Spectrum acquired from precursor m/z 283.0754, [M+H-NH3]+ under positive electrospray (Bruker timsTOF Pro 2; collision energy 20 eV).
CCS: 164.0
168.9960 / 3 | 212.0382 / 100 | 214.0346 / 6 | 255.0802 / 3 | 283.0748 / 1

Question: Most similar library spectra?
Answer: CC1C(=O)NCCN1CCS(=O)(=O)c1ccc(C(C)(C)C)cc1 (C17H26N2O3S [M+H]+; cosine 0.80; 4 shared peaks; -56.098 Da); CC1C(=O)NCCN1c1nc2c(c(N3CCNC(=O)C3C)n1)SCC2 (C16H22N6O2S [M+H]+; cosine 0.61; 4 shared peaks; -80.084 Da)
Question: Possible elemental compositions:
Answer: C9H18FN3O5S (-1.5 ppm), C12H17N3O4S (+2.3 ppm), C14H18ClNO4 (+7.5 ppm), C13H18NO5P (+8.1 ppm); 43 CHNOPSFCl formulas within 10 ppm
Question: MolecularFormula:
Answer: C12H17N3O4S
Question: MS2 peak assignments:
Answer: 212.0382 C9H10NO3S+
Question: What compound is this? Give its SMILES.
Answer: CNS(=O)(=O)c1ccc(C(=O)NCCCC(N)=O)cc1
